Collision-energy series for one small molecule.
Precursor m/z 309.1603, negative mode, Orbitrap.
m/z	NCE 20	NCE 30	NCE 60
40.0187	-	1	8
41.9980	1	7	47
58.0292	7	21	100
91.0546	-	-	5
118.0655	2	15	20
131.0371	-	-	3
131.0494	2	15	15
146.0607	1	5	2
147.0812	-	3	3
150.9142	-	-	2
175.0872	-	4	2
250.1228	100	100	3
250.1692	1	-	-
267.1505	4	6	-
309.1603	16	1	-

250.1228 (C17H16NO-) dominates at low energy and 58.0292 (C2H4NO-) at high energy.
1. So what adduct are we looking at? [M-H]-
2. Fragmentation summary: 250.1228 C17H16NO-, 131.0494 C9H7O-, 118.0655 C8H8N-, 58.0292 C2H4NO-, 41.9980 CNO-
3. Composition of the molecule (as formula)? C19H22N2O2
4. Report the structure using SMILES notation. CC(=O)NC(Cc1ccccc1)C(=O)NC(C)c1ccccc1
